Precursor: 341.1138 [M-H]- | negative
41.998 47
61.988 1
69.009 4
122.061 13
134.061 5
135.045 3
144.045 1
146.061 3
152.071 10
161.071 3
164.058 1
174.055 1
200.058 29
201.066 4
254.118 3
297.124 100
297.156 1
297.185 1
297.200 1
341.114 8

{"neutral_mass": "342.1216", "candidate_formulas": "C21H23ClS (+0.5 ppm), C18H18N2O5 (-1.4 ppm), C18H21ClF2O2 (+3.7 ppm); 37 CHNOPSFCl formulas within 5 ppm", "formula": "C18H18N2O5", "precursor_ion": "C18H17N2O5-", "name": "2-(2,3-dihydro-1-benzofuran-5-yl)-2-[(4,5,6,7-tetrahydro-1,2-benzoxazol-3-yl)formamido]acetic acid", "smiles": "O=C(NC(C(=O)O)c1ccc2c(c1)CCO2)c1noc2c1CCCC2", "instrument": "Orbitrap ID-X", "collision_energy": "NCE 15%"}
